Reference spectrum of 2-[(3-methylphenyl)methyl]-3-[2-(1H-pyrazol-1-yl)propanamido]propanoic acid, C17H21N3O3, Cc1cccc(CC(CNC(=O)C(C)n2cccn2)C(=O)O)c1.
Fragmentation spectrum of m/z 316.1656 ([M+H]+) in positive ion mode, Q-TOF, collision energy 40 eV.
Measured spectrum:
mz,intensity,formula
91.0549,32,C7H7+
95.0611,77,C5H7N2+
105.0707,3,C8H9+
115.0552,10,C9H7+
116.0630,16,C9H8+
129.0706,13,C10H9+
131.0865,100,C10H11+
135.0615,11,
140.0829,4,C6H10N3O+
152.0830,3,C7H10N3O+
158.0972,10,C11H12N+
159.0816,37,C11H11O+
CCS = 171.0
